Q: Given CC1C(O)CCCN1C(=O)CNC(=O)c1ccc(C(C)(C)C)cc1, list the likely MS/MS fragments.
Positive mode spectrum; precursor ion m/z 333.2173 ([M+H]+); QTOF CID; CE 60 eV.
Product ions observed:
s >30%: 118.078, 146.074, 161.097 | m 5-30%: 91.055, 98.097, 105.071, 116.108, 117.071, 133.102 | w <5%: 103.055, 115.055, 131.087
